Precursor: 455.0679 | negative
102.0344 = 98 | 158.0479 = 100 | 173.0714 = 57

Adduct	[M+Cl]-
Formula	C22H17ClN4O3
Precursor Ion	C22H17Cl2N4O3-
Fragments	173.0714 C10H9N2O-
Rdbe	16
Smiles	c1ccc2c(=O)n(C)nc(CC(=O)Nc3ccc(Oc4ccncc4)c(Cl)c3)c2c1
Instrument	Orbitrap ID-X
Collision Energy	NCE 60
